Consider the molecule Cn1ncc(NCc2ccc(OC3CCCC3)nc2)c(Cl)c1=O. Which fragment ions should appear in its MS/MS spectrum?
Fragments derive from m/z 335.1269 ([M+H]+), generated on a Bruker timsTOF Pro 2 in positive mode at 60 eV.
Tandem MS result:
78.034 2 C5H4N+
79.019 2 C5H3O+
80.050 56 C5H6N+
87.996 2
91.042 3 C6H5N+
108.045 100 C6H6NO+
116.998 3
130.006 2
145.004 2
160.028 56 C5H7ClN3O+
Ion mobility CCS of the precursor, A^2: 187.1
